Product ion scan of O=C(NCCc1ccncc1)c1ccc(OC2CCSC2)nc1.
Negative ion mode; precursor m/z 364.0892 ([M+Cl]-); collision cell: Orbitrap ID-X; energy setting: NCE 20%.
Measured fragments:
199.0867 100
167.0605 98
44.9976 18
242.0923 17 C13H12N3O2-
